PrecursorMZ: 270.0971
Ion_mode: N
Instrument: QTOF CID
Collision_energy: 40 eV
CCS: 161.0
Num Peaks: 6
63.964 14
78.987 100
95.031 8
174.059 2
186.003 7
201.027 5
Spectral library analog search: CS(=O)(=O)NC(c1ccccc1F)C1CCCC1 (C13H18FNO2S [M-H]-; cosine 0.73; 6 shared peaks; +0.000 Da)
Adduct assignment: [M-H]-
Which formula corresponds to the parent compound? C13H18FNO2S
Library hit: N-[cyclopentyl(3-fluorophenyl)methyl]methanesulfonamide
What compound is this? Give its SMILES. CS(=O)(=O)NC(c1cccc(F)c1)C1CCCC1
